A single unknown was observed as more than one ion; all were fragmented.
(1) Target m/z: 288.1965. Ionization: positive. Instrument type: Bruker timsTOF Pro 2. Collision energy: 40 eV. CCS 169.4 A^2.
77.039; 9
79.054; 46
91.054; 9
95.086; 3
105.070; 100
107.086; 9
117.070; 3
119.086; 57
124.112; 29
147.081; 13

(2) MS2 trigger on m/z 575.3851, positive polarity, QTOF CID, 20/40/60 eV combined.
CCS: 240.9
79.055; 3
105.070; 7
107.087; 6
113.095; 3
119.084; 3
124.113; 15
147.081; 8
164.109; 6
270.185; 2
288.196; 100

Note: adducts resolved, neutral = 287.1892 from 288.1965 as [M+H]+, 287.1889 from 575.3851 as [2M+H]+.
Molecular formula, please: C18H25NO2
Interpreted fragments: from the [M+H]+ precursor, 147.081 C10H11O+; 124.112 C8H14N+; 119.086 C9H11+; 105.070 C8H9+; 79.054 C6H7+
Q: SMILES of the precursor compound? Cc1ccc(CCC(=O)N2CCC(O)C23CCCC3)cc1
